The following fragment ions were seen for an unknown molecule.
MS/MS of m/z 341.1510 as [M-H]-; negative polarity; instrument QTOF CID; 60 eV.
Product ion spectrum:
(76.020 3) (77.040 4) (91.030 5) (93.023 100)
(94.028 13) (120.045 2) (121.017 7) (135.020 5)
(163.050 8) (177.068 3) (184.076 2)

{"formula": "C19H22N2O4", "smiles": "CC(C)N(CCC(=O)O)C(=O)c1ccc(OCc2ccccc2)nc1"}
